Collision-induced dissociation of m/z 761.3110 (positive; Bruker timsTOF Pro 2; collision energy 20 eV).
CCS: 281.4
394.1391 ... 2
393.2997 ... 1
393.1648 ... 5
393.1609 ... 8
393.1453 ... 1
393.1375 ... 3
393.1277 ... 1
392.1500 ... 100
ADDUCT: [2M+Na]+
FORMULA: C19H20FN5O2
